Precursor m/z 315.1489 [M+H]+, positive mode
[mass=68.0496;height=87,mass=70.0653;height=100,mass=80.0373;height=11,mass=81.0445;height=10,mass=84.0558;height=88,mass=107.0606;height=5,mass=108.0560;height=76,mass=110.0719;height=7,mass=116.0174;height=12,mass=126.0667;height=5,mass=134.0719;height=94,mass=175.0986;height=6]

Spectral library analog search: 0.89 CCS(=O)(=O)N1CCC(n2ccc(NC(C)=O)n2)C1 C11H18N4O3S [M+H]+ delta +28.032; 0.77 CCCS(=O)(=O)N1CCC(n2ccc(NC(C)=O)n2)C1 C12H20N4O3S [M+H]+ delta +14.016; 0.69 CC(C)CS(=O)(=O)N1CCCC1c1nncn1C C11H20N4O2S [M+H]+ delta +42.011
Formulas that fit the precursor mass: C13H22N4O3S (+1.2 ppm), C15H23ClN2O3 (+6.1 ppm), C9H22N4O8 (-6.8 ppm), C11H21F3N4OS (+8.9 ppm); 41 CHNOPSFCl formulas within 10 ppm
Top-ranked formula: C13H22N4O3S
Major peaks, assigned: 134.0719 C7H8N3+, 116.0174 C4H6NOS+, 108.0560 C5H6N3+, 84.0558 C3H6N3+, 81.0445 C4H5N2+, 80.0373 C4H4N2+, 70.0653 C4H8N+, 68.0496 C4H6N+
Structure, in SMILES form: CCCCS(=O)(=O)N1CCC(n2ccc(NC(C)=O)n2)C1
MS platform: Bruker timsTOF Pro 2
CE: 60 eV
Collision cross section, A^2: 171.2
